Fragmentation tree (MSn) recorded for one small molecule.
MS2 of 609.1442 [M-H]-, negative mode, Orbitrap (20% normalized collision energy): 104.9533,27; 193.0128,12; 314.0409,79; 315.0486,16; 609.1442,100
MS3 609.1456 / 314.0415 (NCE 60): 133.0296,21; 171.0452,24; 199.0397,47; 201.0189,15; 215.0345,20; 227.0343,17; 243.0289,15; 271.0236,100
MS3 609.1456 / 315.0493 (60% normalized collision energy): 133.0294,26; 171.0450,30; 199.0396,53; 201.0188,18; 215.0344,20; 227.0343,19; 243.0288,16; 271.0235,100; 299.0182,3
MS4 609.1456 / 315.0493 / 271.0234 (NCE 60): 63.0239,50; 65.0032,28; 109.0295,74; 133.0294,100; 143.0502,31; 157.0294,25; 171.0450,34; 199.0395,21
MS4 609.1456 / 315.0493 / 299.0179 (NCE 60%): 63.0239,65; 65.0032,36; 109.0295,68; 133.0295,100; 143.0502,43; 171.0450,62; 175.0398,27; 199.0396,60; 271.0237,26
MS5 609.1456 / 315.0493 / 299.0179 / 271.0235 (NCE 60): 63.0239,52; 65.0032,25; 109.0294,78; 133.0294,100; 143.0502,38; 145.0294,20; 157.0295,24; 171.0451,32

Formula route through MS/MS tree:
C27H29O16-, minus C11H19O9 gives C16H10O7-
C27H29O16-, minus C11H18O9 gives C16H11O7-, minus C2H4O gives C14H7O6-
C27H29O16-, minus C11H18O9 gives C16H11O7-, minus CH4 gives C15H7O7-, minus CO gives C14H7O6-
Formula	C27H30O16
Smiles	COc1cc(O)c2c(=O)c(OC3OC(CO)C(O)C(O)C3OC3OCC(O)C(O)C3O)c(-c3ccc(O)c(O)c3)oc2c1
